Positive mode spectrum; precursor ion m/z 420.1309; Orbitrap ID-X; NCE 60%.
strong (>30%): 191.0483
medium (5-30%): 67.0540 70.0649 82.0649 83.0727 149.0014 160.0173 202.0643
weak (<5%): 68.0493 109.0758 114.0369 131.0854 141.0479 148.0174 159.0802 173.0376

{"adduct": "[M+H]+", "neutral_mass": "419.1239", "candidate_formulas": "C16H20F3N5O3S (-0.6 ppm), C14H25F3N3O4PS (-4.6 ppm), C16H26ClN5O2S2 (+4.7 ppm); 94 CHNOPSFCl formulas within 5 ppm", "formula": "C16H20F3N5O3S", "fragments": "202.0643 C7H12N3O2S+; 160.0173 C4H6N3O2S+; 70.0649 C4H8N+", "smiles": "CC(C)n1cnc(S(=O)(=O)N2CCC(Oc3nccc(C(F)(F)F)n3)CC2)c1"}
